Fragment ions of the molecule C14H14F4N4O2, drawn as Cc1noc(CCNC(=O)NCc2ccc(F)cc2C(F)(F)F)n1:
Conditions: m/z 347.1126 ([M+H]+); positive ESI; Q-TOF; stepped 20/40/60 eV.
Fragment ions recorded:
  Peak m/z      Abund
  347.1134       0.15
  237.0661       0.05
  194.0596       0.33
  177.0327       1.00
  174.0539       0.03
  157.0262       0.02
  154.0616       0.35
  154.0472       0.07
  128.0825       0.64
  127.0360       0.16
  111.0561       0.14
   99.0559       0.70
Collision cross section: 171.6
